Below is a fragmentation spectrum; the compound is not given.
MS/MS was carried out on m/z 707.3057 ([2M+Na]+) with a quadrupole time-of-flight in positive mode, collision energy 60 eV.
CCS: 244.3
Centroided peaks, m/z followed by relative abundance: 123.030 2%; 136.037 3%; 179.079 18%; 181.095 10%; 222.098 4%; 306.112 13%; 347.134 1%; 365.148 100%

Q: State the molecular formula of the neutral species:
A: C19H22N2O4
Q: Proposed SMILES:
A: C(=O)(COc1ccc2ccccc2c1)N1CCCC(O)(CC(N)=O)C1
